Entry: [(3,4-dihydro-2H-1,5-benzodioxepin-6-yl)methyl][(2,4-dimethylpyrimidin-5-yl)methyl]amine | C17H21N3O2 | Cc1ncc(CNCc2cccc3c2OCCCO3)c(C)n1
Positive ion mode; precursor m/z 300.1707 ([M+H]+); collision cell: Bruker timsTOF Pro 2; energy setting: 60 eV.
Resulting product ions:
**over 30%** 77.039; 79.055; 105.034; 135.044
**5 to 30%** 80.050; 91.055; 95.049; 107.050; 115.055; 117.070; 121.077; 123.044; 163.076
**up to 5%** 93.034; 94.042; 122.037
CCS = 174.1
